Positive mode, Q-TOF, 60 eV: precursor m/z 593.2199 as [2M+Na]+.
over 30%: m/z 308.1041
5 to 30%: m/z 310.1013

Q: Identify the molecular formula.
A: C12H19N3O3S
Q: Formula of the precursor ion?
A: C24H38N6NaO6S2+
Q: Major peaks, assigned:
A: 308.1041 C12H19N3NaO3S+
